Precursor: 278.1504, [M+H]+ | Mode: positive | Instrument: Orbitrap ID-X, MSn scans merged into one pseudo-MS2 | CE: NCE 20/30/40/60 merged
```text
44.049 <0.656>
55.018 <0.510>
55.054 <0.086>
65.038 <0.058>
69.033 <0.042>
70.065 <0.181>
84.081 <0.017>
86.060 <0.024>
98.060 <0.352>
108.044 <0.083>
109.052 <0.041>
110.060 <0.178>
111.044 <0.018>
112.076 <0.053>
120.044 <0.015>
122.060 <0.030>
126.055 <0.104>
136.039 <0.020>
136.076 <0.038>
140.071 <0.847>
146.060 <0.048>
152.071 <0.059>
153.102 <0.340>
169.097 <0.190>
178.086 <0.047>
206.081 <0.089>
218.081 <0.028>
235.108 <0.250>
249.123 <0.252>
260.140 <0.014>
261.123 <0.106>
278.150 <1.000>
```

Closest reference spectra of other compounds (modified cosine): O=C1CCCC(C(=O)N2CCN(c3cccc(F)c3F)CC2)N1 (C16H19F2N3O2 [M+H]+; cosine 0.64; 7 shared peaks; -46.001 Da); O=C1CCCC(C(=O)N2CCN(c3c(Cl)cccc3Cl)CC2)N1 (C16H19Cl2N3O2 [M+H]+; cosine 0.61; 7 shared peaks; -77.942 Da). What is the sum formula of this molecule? C14H19N3O3. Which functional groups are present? amide; lactam; primary amine; benzene ring. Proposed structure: NCCOc1ccc(NC(=O)C2CCC(=O)NC2)cc1.
